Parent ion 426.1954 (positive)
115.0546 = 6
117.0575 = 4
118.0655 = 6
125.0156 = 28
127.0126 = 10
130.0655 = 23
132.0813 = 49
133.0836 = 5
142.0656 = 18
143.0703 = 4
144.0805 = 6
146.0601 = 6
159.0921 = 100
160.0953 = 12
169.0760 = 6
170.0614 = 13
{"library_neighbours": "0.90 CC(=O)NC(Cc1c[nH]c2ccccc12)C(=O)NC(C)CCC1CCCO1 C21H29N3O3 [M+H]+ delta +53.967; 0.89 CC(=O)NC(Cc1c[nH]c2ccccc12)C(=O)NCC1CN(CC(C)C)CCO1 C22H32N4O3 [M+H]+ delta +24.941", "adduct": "[M+H]+", "formula": "C24H28ClN3O2", "precursor_ion": "C24H29ClN3O2+", "fragments": "170.0614 C11H8NO+; 169.0760 C11H9N2+; 159.0921 C10H11N2+; 146.0601 C9H8NO+; 142.0656 C10H8N+; 132.0813 C9H10N+; 130.0655 C9H8N+; 125.0156 C7H6Cl+", "smiles": "CC(Cc1cccc(Cl)c1)NC(=O)C(Cc1c[nH]c2ccccc12)NC(=O)C(C)C", "instrument": "Bruker timsTOF Pro 2", "collision_energy": "60 eV", "ccs": "196.4"}
